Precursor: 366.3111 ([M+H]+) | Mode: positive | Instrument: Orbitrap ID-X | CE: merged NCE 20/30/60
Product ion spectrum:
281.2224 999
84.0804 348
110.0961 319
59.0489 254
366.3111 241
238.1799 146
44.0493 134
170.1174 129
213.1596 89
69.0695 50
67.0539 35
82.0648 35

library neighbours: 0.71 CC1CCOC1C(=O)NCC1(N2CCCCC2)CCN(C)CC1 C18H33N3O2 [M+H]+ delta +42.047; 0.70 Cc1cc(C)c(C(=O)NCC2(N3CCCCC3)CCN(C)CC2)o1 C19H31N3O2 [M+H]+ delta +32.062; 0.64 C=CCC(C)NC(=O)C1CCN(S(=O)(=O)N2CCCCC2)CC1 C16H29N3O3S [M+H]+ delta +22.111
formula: C21H39N3O2
fragments: 281.2224 C16H29N2O2+; 238.1799 C14H24NO2+; 110.0961 C7H12N+; 84.0804 C5H10N+; 59.0489 C3H7O+
smiles: CCC(OC1CCCC1)C(=O)NCC1(N2CCCCC2)CCN(C)CC1
